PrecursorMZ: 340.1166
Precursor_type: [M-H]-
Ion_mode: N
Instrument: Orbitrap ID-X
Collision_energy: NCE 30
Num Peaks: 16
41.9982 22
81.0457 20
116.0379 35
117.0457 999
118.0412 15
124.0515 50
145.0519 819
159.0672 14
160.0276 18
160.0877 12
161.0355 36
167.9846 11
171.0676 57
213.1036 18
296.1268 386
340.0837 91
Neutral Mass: 341.1236
Precursor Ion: C15H14N7O3-
Fragments: 296.1268 C14H14N7O-, 171.0676 C9H7N4-, 145.0519 C7H5N4-, 124.0515 C5H6N3O-
Formula: C15H15N7O3
Smiles: Cn1cc(C(=O)NCCn2cc(-c3ccc(C(=O)O)cn3)nn2)cn1
